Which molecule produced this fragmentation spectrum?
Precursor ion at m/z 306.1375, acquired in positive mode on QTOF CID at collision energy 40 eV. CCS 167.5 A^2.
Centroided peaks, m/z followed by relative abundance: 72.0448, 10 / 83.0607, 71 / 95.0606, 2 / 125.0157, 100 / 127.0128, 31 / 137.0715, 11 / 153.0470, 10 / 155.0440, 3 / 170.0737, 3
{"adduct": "[M+H]+", "neutral_mass": "305.1295", "diagnostic_ions": "125.0157 = chlorobenzyl", "formula": "C16H20ClN3O", "groups": "amide; benzene ring; pyrazole; aryl chloride", "smiles": "Cc1cnn(CCC(=O)NC(C)Cc2cccc(Cl)c2)c1"}
